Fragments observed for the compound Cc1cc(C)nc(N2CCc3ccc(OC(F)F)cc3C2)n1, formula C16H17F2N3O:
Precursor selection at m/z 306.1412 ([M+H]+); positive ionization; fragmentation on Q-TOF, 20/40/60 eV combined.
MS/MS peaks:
67.029  3; 94.065  4; 105.070  2 = C8H9+; 107.061  21 = C6H7N2+; 109.076  3 = C6H9N2+; 115.055  5 = C9H7+; 121.065  3 = C8H9O+; 133.065  4 = C9H9O+; 136.088  84; 171.062  2 = C9H9F2O+; 223.111  2; 238.134  5 = C15H16N3+; 304.126  3; 306.142  100 = C16H18F2N3O+
CCS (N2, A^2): 172.8
